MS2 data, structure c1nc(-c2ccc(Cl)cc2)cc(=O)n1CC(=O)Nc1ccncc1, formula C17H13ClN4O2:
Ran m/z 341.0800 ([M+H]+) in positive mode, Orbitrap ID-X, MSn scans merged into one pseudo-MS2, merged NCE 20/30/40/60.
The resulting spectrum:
95.0602; 1.00 (C5H7N2+) | 78.0337; 0.17 (C5H4N+) | 55.0178; 0.08 | 341.0793; 0.04 (C17H14ClN4O2+) | 247.0269; 0.04 (C12H8ClN2O2+) | 54.0338; 0.04 | 42.0338; 0.03 (C2H4N+) | 51.0229; 0.03 | 68.0494; 0.03 | 237.0427; 0.02 | 219.0323; 0.02 (C11H8ClN2O+)
